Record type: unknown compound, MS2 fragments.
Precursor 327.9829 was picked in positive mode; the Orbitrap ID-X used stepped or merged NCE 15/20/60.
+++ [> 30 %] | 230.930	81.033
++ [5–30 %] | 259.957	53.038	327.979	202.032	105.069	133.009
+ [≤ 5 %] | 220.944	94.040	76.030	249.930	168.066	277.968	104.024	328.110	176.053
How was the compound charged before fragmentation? [M+H]+. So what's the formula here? C12H10INO2. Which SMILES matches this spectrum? O=C(NCc1ccco1)c1ccc(I)cc1.
